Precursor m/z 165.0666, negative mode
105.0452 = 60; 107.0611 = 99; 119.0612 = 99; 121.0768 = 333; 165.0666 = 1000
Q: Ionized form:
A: [M-H]-
Q: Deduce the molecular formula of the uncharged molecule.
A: C8H10N2O2
Q: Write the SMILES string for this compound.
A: C(=O)(O)Cn1ccc(C2CC2)n1
Q: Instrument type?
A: Orbitrap ID-X
Q: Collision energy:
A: NCE 20%
